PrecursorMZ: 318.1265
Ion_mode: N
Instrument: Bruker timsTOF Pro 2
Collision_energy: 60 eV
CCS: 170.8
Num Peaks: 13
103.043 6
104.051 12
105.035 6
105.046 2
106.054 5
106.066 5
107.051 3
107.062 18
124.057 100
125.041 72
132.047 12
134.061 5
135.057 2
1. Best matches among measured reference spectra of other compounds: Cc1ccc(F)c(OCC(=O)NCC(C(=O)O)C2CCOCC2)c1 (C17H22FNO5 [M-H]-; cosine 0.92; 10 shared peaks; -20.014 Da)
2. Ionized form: [M-H]-
3. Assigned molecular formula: C16H18FN3O3
4. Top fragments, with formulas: 134.061 C8H8NO-; 125.041 C7H6FO-; 124.057 C7H7FN-; 107.062 C6H7N2-; 106.066 C7H8N-; 105.035 C7H5O-; 104.051 C7H6N-; 103.043 C7H5N-
5. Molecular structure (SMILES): Cc1ccc(F)c(OCC(=O)NC2(c3ncc[nH]3)CCOC2)c1
